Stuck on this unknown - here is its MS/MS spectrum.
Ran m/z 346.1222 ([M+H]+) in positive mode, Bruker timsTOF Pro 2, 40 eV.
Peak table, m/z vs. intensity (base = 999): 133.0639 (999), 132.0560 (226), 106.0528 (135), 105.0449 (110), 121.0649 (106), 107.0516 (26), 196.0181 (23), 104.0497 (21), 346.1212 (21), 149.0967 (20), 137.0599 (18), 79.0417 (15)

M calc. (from [M+H]+): 346.1222 - 1.0073 = 345.1149 Da
Filtering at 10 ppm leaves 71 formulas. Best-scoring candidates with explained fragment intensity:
C17H19N3O3S +0.6 ppm, 99%
C10H19N9OS2 -1.4 ppm, 100%
C12H14F3N7O2 -3.4 ppm, 100%
Fragment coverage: C17H19N3O3S equals C10H19N9OS2. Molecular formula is C17H19N3O3S (+0.6 ppm, RDBE 10).
Sub-formulas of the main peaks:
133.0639 C9H9O+, loss of C8H11N3O2S
132.0560 C7H6N3+, loss of C10H14O3S
121.0649 C8H9O+, loss of C9H11N3O2S
Fragment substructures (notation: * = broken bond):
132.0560 *Nc1ccc2cn[nH]c2c1
121.0649 *Oc1cc(C)c(*)cc1C
The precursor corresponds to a C17H19N3O3S species with structure CCOc1cc(C)c(S(=O)(=O)Nc2ccc3cn[nH]c3c2)cc1C.
